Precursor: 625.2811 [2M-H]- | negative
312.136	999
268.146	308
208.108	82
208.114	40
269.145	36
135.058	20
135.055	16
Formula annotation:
C14H20FN3O4
Calculate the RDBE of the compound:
6
In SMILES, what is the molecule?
Cn1nc(C2CCCN(C(=O)OCCCF)C2)cc1C(=O)O
Instrument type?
Bruker timsTOF Pro 2
Collision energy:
stepped 20/40/60 eV
Collision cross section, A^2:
245.1
